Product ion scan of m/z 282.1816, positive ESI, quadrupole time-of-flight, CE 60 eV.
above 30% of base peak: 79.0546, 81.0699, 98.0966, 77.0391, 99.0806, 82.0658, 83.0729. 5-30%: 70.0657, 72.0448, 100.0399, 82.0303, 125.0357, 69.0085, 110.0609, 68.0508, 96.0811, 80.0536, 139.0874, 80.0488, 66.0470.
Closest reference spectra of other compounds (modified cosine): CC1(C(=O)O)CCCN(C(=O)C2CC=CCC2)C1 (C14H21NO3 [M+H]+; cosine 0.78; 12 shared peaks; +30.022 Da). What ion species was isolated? [M+H]+. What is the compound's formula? C14H23N3O3. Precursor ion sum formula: C14H24N3O3+. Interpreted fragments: 99.0806 C6H11O+, 98.0966 C6H12N+, 82.0658 C5H8N+, 81.0699 C6H9+, 79.0546 C6H7+. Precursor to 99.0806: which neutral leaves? C8H13N3O2. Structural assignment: CC(C)c1noc(CCC(=O)NC2(C)CCOC2C)n1.
